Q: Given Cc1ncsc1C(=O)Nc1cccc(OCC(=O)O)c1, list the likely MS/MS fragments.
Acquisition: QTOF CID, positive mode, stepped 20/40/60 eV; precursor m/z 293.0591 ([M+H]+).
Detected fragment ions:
large, above 30% of base peak at m/z 100.022 [C4H6NS+]; 126.001 [C5H4NOS+]; 293.060 [C13H13N2O4S+].
medium, 5-30% at m/z 70.995; 73.011; 98.006 [C4H4NS+]; 127.997; 146.061; 148.040 [C8H6NO2+]; 206.051; 247.054 [C12H11N2O2S+].
small, below 5% at m/z 90.033 [C6H4N+]; 235.054 [C11H11N2O2S+].
Ion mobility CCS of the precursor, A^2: 159.8
